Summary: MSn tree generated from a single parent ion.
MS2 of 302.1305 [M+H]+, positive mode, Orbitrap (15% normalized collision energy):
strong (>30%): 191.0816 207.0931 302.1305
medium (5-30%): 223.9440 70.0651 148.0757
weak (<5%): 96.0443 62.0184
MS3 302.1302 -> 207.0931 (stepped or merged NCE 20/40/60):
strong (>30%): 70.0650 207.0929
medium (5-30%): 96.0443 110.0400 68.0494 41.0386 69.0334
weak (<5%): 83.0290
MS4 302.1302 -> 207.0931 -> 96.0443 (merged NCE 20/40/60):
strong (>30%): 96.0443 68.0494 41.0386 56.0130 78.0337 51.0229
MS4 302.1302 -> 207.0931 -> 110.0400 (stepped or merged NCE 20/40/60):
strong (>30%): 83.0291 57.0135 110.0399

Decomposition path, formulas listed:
C16H17FN3O2+ -(C5H5NO)-> C11H12FN2O+ -(C6H6FN)-> C5H6NO+
C16H17FN3O2+ -(C5H5NO)-> C11H12FN2O+ -(C5H7NO)-> C6H5FN+
1. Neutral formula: C16H16FN3O2
2. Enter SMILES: O=C(Nc1ccc(F)cc1)N1CCC(Oc2ccccn2)C1
